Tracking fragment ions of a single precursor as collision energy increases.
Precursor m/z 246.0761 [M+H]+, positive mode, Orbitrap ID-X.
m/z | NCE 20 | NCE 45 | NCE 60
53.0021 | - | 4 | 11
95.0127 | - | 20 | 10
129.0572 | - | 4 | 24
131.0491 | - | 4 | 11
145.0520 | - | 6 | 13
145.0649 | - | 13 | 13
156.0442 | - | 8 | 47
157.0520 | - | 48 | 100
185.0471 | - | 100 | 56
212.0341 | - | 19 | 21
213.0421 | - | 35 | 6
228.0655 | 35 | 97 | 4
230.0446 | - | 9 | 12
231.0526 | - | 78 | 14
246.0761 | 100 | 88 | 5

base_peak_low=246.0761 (C13H12NO4+); base_peak_high=157.0520 (C10H7NO+)
fragments	231.0526 C12H9NO4+; 230.0446 C12H8NO4+; 228.0655 C13H10NO3+; 213.0421 C12H7NO3+; 212.0341 C12H6NO3+; 185.0471 C11H7NO2+; 157.0520 C10H7NO+; 156.0442 C10H6NO+
formula	C13H11NO4
name	6-(2-methoxyphenyl)-2-oxo-1,2-dihydropyridine-3-carboxylic acid
smiles	COc1ccccc1-c1ccc(C(=O)O)c(=O)[nH]1
